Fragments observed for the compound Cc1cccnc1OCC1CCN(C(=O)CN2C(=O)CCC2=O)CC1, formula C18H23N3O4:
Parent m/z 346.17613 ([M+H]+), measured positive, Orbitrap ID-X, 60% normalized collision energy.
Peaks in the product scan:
* mass = 81.06951 relInt = 4 assignment = C6H9+
* mass = 84.04401 relInt = 11 assignment = C4H6NO+
* mass = 98.09604 relInt = 100 assignment = C6H12N+
* mass = 110.05965 relInt = 10 assignment = C6H8NO+
* mass = 112.03894 relInt = 16 assignment = C5H6NO2+
